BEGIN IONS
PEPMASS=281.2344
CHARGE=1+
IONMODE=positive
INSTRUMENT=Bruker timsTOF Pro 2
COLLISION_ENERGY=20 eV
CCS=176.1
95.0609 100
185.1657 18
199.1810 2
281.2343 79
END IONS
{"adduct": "[M+H]+", "formula": "C15H28N4O", "fragments": "185.1657 C10H21N2O+, 95.0609 C5H7N2+", "name": "3,3-dimethyl-1-{4-[(1-methyl-1H-pyrazol-4-yl)methyl]piperazin-1-yl}butan-2-ol", "smiles": "Cn1cc(CN2CCN(CC(O)C(C)(C)C)CC2)cn1"}
